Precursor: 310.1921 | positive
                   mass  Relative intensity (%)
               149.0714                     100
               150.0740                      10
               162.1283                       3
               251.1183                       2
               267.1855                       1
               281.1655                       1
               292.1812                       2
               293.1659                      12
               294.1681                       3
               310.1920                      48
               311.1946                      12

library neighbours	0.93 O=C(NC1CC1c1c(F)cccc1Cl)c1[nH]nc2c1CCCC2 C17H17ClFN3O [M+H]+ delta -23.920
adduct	[M+H-NH3]+
candidate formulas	C19H26N4O (+2.2 ppm), C18H30O5 (+6.3 ppm), C12H23FN10 (+6.9 ppm), C16H30N4OS (-8.2 ppm); 20 CHNOPSFCl formulas within 10 ppm
formula	C19H26N4O
groups	amide, primary amine, benzene ring, pyrazole
smiles	CC(C)c1ccc(C(N)CNC(=O)c2n[nH]c3c2CCCC3)cc1
instrument	Bruker timsTOF Pro 2
collision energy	20 eV
ccs	183.2
